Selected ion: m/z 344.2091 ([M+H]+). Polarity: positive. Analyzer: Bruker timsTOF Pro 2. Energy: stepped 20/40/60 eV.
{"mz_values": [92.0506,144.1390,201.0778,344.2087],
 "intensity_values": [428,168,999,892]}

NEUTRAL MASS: 343.2008
PRECURSOR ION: C18H26N5O2+
FRAGMENTS: 201.0778 C10H9N4O+; 144.1390 C8H18NO+; 92.0506 C6H6N+
FORMULA: C18H25N5O2
RDBE: 9
GROUPS: alcohol, urea, pyridine, piperidine, pyrazole
SMILES: CC(CO)C1CCN(C(=O)Nc2cnn(Cc3ccccn3)c2)CC1
